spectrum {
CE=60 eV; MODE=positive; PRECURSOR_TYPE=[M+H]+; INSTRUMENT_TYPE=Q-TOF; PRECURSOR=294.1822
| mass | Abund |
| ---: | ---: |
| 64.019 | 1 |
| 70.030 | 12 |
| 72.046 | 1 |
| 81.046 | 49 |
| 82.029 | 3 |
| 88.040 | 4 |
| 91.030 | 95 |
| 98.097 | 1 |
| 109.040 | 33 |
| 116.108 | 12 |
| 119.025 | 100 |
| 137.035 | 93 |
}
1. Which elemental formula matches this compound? C15H23N3O3
2. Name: 3-ethyl-N-[2-(propan-2-yloxy)pyridin-3-yl]morpholine-4-carboxamide
3. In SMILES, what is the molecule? O1CCN(C(=O)Nc2cccnc2OC(C)C)C(CC)C1
